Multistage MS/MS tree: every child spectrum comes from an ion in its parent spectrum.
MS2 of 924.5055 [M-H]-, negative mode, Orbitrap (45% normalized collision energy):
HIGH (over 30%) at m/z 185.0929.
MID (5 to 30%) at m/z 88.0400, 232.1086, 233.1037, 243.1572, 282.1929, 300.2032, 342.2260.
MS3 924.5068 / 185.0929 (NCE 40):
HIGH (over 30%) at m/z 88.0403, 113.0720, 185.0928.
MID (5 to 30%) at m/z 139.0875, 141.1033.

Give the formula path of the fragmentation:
C43H66N13O10-, minus C35H53N11O7 gives C8H13N2O3-
Give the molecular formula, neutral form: C43H67N13O10
Structure, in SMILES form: c1nc[nH]c1CC(NC(=O)C(NC(=O)C(Cc1ccc(O)cc1)NC(=O)C(NC(=O)C(CCCN=C(N)N)NC(=O)CNC)C(C)C)C(C)CC)C(=O)N1CCCC1C(=O)NC(C)C(=O)O
